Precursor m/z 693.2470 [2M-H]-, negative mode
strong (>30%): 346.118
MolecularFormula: C20H17N3O3
Annotate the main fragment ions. 346.118 C20H16N3O3-
Sum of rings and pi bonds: 14
Which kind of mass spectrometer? Bruker timsTOF Pro 2
Energy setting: 20 eV
Collision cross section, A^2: 262.1
